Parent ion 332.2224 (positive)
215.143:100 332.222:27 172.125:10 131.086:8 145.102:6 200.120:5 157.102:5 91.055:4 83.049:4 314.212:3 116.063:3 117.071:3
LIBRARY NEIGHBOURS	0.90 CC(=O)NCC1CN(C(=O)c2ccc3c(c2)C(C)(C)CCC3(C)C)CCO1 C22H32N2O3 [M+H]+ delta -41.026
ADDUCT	[M+H]+
FORMULA	C20H29NO3
SMILES	CC1(C)CCC(C)(C)c2cc(C(=O)NCC3(O)CCOC3)ccc21
INSTRUMENT	Bruker timsTOF Pro 2
COLLISION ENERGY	stepped 20/40/60 eV
CCS	190.6
